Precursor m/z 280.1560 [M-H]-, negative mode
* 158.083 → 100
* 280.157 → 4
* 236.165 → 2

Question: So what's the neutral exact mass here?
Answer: 281.1627
Question: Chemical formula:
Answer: C15H23NO4
Question: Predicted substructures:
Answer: carboxylic acid, amide
Question: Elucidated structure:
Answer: O=C(O)CN(C(=O)CC1=CCCCC1)C1CCOCC1
Question: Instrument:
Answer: Bruker timsTOF Pro 2
Question: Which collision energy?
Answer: 20/40/60 eV combined
Question: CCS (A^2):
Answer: 172.5
